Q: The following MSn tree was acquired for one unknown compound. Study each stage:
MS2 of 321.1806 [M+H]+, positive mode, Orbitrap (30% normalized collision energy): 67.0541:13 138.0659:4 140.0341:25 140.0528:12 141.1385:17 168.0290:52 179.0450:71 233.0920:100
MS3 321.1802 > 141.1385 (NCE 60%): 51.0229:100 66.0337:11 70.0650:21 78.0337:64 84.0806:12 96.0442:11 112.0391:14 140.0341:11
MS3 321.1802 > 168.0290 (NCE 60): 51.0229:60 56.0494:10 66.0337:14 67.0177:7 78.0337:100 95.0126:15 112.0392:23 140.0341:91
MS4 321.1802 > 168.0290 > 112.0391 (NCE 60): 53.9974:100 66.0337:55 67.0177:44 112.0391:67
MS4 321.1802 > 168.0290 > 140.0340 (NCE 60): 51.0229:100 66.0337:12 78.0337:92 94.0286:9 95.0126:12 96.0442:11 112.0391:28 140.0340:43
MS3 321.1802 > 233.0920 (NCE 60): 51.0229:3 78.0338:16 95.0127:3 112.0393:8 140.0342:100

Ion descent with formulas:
C17H25N2O4+ -(C5H12O)-> C12H13N2O3+
FORMULA	C17H24N2O4
SMILES	CC(C)CCOC1CCN(C(=O)c2ccc(C(=O)O)cn2)CC1
